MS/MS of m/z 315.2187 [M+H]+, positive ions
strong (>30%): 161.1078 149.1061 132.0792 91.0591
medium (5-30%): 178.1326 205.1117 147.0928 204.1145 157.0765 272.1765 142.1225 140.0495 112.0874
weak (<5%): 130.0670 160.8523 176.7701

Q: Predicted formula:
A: C18H26N4O
Q: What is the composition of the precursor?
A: C18H27N4O+
Q: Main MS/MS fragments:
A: 272.1765 C16H22N3O+; 204.1145 C11H14N3O+; 178.1326 C10H16N3+; 161.1078 C10H13N2+; 157.0765 C10H9N2+; 149.1061 C9H13N2+; 147.0928 C9H11N2+; 132.0792 C9H10N+
Q: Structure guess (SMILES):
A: CN(C)c1nccc2c1CN(C(=O)C1CC3CC(N)C3C1)CC2
Q: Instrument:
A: Bruker timsTOF Pro 2
Q: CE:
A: 40 eV
Q: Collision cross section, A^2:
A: 195.7
